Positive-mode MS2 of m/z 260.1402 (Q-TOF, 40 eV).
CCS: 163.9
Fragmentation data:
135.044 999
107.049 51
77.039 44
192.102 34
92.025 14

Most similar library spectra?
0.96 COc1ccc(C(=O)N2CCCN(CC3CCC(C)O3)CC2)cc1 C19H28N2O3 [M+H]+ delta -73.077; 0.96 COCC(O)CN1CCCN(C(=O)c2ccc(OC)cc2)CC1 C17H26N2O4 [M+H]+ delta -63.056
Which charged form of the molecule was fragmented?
[M+H]+
Formula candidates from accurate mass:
C11H18FN3O3 (-1.1 ppm), C12H22NO3P (-3.1 ppm), C14H17N3O2 (+3.3 ppm), C11H21ClF3N (+5.6 ppm); 13 CHNOPSFCl formulas within 10 ppm
Chemical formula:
C14H17N3O2
Fragment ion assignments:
192.102 C11H14NO2+, 135.044 C8H7O2+, 107.049 C7H7O+, 77.039 C6H5+
What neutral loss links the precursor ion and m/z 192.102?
C3H4N2
Marker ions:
135.044 = methylenedioxybenzyl or methoxybenzoyl; 77.039 = phenyl
State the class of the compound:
Benzenoids / Benzene and substituted derivatives
Structure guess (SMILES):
COc1ccc(C(=O)NCCCn2ccnc2)cc1
